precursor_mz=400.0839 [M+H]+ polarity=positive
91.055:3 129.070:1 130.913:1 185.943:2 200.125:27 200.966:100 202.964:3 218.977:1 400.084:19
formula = C17H20BrF2N3O
rdbe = 8
smiles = CCc1n[nH]c(C(=O)N(C)C(CCc2ccccc2)C(F)F)c1Br
instrument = Bruker timsTOF Pro 2
collision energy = stepped 20/40/60 eV
ccs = 174.7
